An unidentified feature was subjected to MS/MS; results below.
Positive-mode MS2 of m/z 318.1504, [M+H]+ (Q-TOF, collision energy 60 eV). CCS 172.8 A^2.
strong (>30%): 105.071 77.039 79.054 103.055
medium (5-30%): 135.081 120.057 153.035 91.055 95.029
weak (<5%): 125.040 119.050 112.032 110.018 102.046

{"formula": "C18H20FNO3", "smiles": "COc1ccc(C(=O)N(C)C(C)c2ccccc2OC)cc1F"}
